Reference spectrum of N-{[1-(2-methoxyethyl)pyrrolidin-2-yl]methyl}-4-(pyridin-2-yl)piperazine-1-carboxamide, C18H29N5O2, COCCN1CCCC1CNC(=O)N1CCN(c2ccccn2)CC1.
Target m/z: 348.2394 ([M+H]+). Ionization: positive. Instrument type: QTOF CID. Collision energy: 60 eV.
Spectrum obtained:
78.034:15(C5H4N+) 82.065:26(C5H8N+) 84.081:22(C5H10N+) 97.089:35(C6H11N+) 121.077:57(C7H9N2+) 125.072:22(C6H9N2O+) 127.087:28(C6H11N2O+) 153.103:100(C8H13N2O+)
Collision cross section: 187.9
